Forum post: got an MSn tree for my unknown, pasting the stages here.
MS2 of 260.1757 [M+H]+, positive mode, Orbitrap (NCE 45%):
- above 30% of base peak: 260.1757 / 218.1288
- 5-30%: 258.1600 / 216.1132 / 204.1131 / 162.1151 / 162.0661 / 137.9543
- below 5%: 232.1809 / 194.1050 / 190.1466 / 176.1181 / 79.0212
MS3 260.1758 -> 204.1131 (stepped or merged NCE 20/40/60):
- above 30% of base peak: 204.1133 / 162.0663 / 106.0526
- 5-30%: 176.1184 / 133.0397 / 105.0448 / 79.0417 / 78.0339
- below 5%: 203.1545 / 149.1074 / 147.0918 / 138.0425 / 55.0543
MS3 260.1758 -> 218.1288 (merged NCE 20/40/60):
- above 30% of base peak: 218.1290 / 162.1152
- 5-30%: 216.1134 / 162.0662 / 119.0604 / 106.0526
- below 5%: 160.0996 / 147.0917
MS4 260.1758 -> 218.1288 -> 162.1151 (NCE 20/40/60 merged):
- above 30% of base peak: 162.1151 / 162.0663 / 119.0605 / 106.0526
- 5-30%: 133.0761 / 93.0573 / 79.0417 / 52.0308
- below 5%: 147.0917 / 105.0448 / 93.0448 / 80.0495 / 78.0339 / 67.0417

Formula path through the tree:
C15H22N3O+ -(C4H8)-> C11H14N3O+
C15H22N3O+ -(C3H6)-> C12H16N3O+ -(C2H2NO)-> C10H14N2+
{"formula": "C15H21N3O", "smiles": "CC1CN(C(=O)c2ccnc(N3CCC(C)C3)c2)C1"}
